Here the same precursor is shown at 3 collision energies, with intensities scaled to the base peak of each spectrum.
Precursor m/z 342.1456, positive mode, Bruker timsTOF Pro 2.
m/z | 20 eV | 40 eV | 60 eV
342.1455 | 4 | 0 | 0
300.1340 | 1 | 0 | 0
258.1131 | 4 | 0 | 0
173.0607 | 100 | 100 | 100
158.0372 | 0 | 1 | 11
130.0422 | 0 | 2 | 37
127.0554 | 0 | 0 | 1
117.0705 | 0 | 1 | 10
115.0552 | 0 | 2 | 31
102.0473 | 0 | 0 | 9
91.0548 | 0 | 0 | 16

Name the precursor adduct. [M+H]+. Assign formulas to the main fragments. 173.0607 C11H9O2+, 158.0372 C8H4N3O+, 130.0422 C7H4N3+, 117.0705 C9H9+, 115.0552 C9H7+, 91.0548 C7H7+. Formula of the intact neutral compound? C18H19N3O4. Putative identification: 4-(5-ethyl-1-benzofuran-3-carbonyl)-3-(5-methyl-1,2,4-oxadiazol-3-yl)morpholine. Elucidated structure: CCc1ccc2occ(C(=O)N3CCOCC3c3noc(C)n3)c2c1.
